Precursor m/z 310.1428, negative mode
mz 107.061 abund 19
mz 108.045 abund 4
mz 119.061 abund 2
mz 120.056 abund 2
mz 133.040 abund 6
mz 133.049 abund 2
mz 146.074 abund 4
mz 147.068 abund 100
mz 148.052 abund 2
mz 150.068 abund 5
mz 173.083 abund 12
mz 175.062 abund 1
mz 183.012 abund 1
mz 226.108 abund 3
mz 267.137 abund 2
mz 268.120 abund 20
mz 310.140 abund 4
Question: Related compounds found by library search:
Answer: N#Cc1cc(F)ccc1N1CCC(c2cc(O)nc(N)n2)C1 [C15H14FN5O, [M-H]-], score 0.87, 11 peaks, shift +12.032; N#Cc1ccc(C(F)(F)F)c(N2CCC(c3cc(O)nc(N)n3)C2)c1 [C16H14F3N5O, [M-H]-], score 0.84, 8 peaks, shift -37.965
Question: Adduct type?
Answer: [M-H]-
Question: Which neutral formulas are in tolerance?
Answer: C15H17N7O (+2.0 ppm), C14H21F4NO2 (-2.5 ppm), C13H22N5O2P (-3.3 ppm), C15H25N3S2 (+3.5 ppm); 31 CHNOPSFCl formulas within 10 ppm
Question: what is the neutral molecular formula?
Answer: C15H17N7O
Question: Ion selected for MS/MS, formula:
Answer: C15H16N7O-
Question: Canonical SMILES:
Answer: CCc1nc(C#N)cc(N2CCC(c3cc(O)nc(N)n3)C2)n1
Question: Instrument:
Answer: Bruker timsTOF Pro 2
Question: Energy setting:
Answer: 40 eV
Question: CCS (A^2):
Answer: 185.1
